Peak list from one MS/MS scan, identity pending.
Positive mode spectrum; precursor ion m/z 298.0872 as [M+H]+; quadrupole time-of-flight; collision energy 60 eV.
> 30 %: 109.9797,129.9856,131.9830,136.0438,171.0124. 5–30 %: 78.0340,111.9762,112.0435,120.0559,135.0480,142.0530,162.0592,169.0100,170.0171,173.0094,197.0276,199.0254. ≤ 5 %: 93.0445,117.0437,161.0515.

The [M+H]+ assignment implies a neutral mass of 298.0872 - 1.0073 = 297.0799 Da.
Mass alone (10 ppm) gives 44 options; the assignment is C12H13ClFN5O, error +2.2 ppm, RDBE 8.
Sub-formulas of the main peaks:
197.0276 C9H7ClFN2+, loss of C3H7N3O
171.0124 C7H5ClFN2+, loss of C5H9N3O
170.0171 C8H6ClFN+, loss of C4H8N4O
162.0592 C9H7FN2+, loss of C3H7ClN3O
136.0438 C7H5FN2+, loss of C5H9ClN3O
129.9856 C5H2ClFN+, loss of C7H12N4O
120.0559 C6H6N3+, loss of C6H8ClFN2O
109.9797 C5HClN+, loss of C7H13FN4O
78.0340 C5H4N+, loss of C7H10ClFN4O
Observed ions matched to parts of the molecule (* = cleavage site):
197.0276 *C1CC(*)N(c2ncc(Cl)cc2F)C1
129.9856 *c1ncc(Cl)cc1F
109.9797 *c1cc(Cl)cnc1*
Answer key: 5-chloro-3-fluoro-2-[(2S,4R)-4-methoxy-2-(1H-1,2,4-triazol-5-yl)pyrrolidin-1-yl]pyridine (C12H13ClFN5O); SMILES COC1CC(c2ncn[nH]2)N(c2ncc(Cl)cc2F)C1
